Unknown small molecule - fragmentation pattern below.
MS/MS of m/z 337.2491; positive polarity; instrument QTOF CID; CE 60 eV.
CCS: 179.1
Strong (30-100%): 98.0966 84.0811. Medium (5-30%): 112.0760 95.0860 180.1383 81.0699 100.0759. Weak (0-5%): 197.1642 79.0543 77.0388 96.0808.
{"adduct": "[M+H]+", "neutral_mass": "336.2413", "precursor_ion": "C19H33N2O3+", "fragments": "197.1642 C11H21N2O+; 180.1383 C11H18NO+; 112.0760 C6H10NO+; 100.0759 C5H10NO+; 98.0966 C6H12N+; 95.0860 C7H11+; 84.0811 C5H10N+; 81.0699 C6H9+", "diagnostic_ions": "84.0811 = tetrahydropyridinium (piperidine type)", "formula": "C19H32N2O3", "rdbe": "5", "groups": "amide, lactam, alcohol, piperidine", "name": "1-[(1-{2-[(1R,2S)-2-hydroxycyclohexyl]acetyl}piperidin-4-yl)methyl]piperidin-2-one", "smiles": "O=C(CC1CCCCC1O)N1CCC(CN2CCCCC2=O)CC1"}
